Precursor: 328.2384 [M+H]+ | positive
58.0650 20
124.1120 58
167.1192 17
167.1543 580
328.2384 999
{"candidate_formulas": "C20H29N3O (+0.2 ppm), C17H30FN3O2 (-3.3 ppm), C15H29F4N3 (+4.2 ppm), C18H34NO2P (-4.9 ppm); 7 CHNOPSFCl formulas within 5 ppm", "formula": "C20H29N3O", "fragments": "167.1543 C10H19N2+, 124.1120 C8H14N+", "smiles": "CN1CCCC2(CCN(CC(=O)Nc3ccc4c(c3)CCC4)C2)C1", "instrument": "Orbitrap ID-X", "collision_energy": "20% (normalized)"}
